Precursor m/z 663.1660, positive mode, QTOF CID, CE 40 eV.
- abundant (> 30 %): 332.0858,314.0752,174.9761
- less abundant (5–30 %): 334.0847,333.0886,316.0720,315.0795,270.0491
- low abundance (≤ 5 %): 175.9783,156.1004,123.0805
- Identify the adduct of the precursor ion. [2M+H]+
- Mass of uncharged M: 331.0787
- Assign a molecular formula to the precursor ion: C30H33Cl2F4N2O6+
- Major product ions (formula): 332.0858 C15H17ClF2NO3+, 314.0752 C15H15ClF2NO2+, 270.0491 C13H11ClF2NO+, 174.9761 C7H2ClF2O+, 123.0805 C8H11O+
- How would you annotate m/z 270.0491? C13H11ClF2NO+
- Which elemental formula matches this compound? C15H16ClF2NO3
- How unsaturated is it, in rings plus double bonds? 7
- Detected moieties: carboxylic acid, amide, benzene ring, aryl fluoride, aryl chloride
- SMILES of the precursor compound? O=C(O)CC1CCCN(C(=O)c2cc(F)c(F)cc2Cl)CC1
